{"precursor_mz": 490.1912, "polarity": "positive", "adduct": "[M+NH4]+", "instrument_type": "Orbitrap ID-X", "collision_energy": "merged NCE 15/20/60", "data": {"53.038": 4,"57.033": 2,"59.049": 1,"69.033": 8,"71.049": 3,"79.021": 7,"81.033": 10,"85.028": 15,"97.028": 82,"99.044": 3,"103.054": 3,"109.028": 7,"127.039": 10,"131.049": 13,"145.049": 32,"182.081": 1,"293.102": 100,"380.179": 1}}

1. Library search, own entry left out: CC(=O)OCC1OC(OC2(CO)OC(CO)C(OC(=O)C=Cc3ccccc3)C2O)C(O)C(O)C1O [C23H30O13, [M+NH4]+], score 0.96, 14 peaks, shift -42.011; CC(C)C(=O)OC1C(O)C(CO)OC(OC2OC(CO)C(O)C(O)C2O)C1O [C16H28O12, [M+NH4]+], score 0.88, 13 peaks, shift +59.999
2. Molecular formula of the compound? C21H28O12
3. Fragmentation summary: 293.102 C15H17O6+, 145.049 C6H9O4+, 131.049 C9H7O+, 127.039 C6H7O3+, 97.028 C5H5O2+, 85.028 C4H5O2+, 81.033 C5H5O+, 69.033 C4H5O+
4. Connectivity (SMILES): O=C(C=Cc1ccccc1)OC1C(CO)OC(CO)(OC2OC(CO)C(O)C(O)C2O)C1O
